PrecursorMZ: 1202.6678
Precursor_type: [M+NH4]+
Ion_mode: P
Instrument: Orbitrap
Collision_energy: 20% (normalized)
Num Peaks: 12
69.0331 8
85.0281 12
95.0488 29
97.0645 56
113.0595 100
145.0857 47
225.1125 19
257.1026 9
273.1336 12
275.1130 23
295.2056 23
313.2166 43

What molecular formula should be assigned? C60H96O23. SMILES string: C12(C)C(OC(=O)C(C)=CC)CC3C(CC=C4CC(OC5CC(OC)C(OC6CC(OC)C(OC7OC(C)C(OC8CC(OC)C(OC9OC(CO)C(O)C(O)C9O)C(C)O8)C(OC)C7O)C(C)O6)C(C)O5)CCC43C)C1(O)CCC2C(C)=O. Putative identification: Hoodigoside G. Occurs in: Hoodia gordonii.
